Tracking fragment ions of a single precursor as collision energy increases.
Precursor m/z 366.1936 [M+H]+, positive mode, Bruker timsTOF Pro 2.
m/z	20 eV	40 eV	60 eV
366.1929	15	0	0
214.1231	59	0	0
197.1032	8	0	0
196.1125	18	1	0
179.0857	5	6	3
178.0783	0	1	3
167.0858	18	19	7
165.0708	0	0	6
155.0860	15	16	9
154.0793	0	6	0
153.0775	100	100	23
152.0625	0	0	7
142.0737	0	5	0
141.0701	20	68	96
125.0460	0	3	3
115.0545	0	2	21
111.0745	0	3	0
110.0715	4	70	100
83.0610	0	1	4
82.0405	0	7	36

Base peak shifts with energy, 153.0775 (C6H9N4O+) first, then 110.0715 (C5H8N3+) at the top of the ramp.
Fragments	214.1231 C14H16NO+; 196.1125 C14H14N+; 167.0858 C13H11+; 155.0860 C12H11+; 153.0775 C6H9N4O+; 141.0701 C11H9+; 110.0715 C5H8N3+; 82.0405 C3H4N3+
Formula	C20H23N5O2
Smiles	CCn1cnnc1CNC(=O)N1CC(OCc2cccc3ccccc23)C1
